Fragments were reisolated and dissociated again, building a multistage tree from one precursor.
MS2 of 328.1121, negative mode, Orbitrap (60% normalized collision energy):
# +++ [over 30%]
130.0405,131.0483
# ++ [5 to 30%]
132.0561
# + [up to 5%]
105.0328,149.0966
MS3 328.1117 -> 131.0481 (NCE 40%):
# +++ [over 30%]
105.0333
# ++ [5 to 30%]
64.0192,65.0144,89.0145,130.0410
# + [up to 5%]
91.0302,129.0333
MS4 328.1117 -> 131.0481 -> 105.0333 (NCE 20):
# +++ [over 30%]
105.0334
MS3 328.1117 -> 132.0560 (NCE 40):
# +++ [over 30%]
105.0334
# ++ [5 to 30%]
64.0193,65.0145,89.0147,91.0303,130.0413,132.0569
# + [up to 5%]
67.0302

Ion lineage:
C17H18N3O2S- -(C10H13O2S)-> C7H5N3- -(C2H2)-> C5H3N3-
C17H18N3O2S- -(C10H12O2S)-> C7H6N3-
{"adduct": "[M-H]-", "formula": "C17H19N3O2S", "smiles": "Cc1cc(C)c(C)c(S(=O)(=O)Nc2ccn3nccc3c2)c1C"}
